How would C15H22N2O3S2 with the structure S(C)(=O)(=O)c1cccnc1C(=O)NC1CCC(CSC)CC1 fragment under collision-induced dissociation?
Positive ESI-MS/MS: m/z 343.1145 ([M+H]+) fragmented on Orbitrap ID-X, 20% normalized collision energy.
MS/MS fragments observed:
[61.0106[0.04] <C2H5S+>; 95.0854[0.33] <C7H11+>; 143.0888[0.40] <C8H15S+>; 184.0063[0.43] <C7H6NO3S+>; 201.0328[1.00] <C7H9N2O3S+>; 343.1143[0.22] <C15H23N2O3S2+>]
